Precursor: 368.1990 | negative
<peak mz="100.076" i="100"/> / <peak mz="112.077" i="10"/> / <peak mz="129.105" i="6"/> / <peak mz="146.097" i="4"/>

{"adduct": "[M+HCOO]-", "candidate_formulas": "C17H26FN3O2 (-0.3 ppm), C18H30NO2P (-1.9 ppm), C14H27F2N3O3 (-3.9 ppm); 15 CHNOPSFCl formulas within 10 ppm", "formula": "C17H26FN3O2", "fragments": "146.097 C10H12N-, 129.105 C6H13N2O-, 112.077 C6H10NO-, 100.076 C5H10NO-", "smiles": "CC(C)NC(=O)CCNC(=O)NCC(C)(C)c1ccccc1F", "name": "3-({[2-(2-fluorophenyl)-2-methylpropyl]carbamoyl}amino)-N-(propan-2-yl)propanamide", "instrument": "Bruker timsTOF Pro 2", "collision_energy": "60 eV", "ccs": "187.9"}
